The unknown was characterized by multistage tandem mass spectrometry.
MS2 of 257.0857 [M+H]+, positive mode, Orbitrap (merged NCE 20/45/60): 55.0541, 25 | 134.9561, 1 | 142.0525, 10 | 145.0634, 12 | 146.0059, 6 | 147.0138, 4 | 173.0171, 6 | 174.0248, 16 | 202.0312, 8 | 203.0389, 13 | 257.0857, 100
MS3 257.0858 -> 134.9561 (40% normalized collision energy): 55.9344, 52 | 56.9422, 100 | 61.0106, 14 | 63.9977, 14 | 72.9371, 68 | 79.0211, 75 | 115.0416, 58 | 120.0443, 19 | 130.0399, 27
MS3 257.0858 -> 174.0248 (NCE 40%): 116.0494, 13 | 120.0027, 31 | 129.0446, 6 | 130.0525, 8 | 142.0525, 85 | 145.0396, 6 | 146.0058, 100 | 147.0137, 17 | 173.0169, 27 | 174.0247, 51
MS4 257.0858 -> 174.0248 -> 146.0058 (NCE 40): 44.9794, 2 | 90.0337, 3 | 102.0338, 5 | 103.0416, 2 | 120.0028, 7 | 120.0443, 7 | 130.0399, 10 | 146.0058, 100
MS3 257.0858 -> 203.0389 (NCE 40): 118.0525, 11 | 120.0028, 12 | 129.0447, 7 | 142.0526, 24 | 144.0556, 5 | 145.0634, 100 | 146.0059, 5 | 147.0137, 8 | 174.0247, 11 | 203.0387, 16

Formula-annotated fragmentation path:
C13H13N4S+ -(C4H6)-> C9H7N4S+
FORMULA	C13H12N4S
SMILES	c1ccc2[nH]c3nc(SCC(=C)C)nnc3c2c1
NAME	Rbin-1
